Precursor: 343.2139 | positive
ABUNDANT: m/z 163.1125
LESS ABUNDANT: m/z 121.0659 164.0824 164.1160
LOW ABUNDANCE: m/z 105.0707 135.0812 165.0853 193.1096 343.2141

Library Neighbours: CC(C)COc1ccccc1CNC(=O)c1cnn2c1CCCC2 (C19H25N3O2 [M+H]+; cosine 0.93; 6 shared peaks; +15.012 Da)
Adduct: [M+H]+
Formula: C19H26N4O2
Precursor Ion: C19H27N4O2+
Fragments: 164.0824 C8H10N3O+, 163.1125 C11H15O+, 121.0659 C8H9O+
Smiles: CCCOc1cc(C)ccc1CNC(=O)NC1CCc2[nH]ncc2C1
Instrument: Bruker timsTOF Pro 2
Collision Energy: 20 eV
Ccs: 191.7
